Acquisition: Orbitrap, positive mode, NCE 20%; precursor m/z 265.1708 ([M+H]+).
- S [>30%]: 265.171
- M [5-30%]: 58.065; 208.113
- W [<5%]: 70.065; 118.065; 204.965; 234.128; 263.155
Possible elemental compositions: C18H20N2 (+3.3 ppm), C17H25Cl (-3.6 ppm), C8H18F2N8 (+4.8 ppm); 4 CHNOPSFCl formulas within 5 ppm
Molecular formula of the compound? C18H20N2
Structure, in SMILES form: CN1CCN2c3ccccc3Cc3ccccc3C2C1
Molecule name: mianserin
